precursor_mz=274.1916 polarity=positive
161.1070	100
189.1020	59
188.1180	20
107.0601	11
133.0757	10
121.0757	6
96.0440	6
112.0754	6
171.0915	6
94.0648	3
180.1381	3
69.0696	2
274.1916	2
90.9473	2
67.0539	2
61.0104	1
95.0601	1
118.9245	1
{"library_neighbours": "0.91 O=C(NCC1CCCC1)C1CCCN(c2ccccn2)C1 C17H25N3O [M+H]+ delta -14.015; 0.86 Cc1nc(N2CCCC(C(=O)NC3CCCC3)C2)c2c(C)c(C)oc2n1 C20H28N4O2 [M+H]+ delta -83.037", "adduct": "[M+H]+", "candidate_formulas": "C16H23N3O (+0.8 ppm), C13H24FN3O2 (-3.4 ppm)", "formula": "C16H23N3O", "rdbe": "7", "smiles": "N1(c2ccccn2)CCCC(C(=O)NC2CCCC2)C1", "instrument": "Orbitrap ID-X", "collision_energy": "NCE 45%"}
